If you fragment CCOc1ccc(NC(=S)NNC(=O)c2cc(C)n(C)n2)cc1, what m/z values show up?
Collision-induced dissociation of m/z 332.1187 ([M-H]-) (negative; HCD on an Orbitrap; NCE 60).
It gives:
57.0089 (0.08) CHN2O-
57.9751 (0.04) CNS-
132.0321 (1.00)
134.0239 (0.09)
135.0668 (0.03) C6H7N4-
153.0773 (0.14) C6H9N4O-
161.0710 (0.04)
163.0616 (0.49)
